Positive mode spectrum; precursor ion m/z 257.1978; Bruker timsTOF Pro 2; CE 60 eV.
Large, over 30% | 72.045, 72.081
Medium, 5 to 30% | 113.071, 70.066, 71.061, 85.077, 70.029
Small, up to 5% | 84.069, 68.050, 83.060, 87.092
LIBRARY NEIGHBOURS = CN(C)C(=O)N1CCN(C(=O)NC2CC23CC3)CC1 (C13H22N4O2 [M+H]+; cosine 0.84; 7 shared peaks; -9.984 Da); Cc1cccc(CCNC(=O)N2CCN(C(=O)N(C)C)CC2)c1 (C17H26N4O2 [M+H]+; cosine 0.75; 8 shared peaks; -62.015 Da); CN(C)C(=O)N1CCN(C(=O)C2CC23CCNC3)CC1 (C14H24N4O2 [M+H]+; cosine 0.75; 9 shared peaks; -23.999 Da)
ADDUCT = [M+H]+
NEUTRAL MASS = 256.1899
FORMULA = C12H24N4O2
FRAGMENTS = 113.071 C5H9N2O+; 72.081 C4H10N+; 72.045 C3H6NO+
GROUPS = amide, primary amine, urea, piperazine
SMILES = CC(C)C(N)C(=O)N1CCN(C(=O)N(C)C)CC1
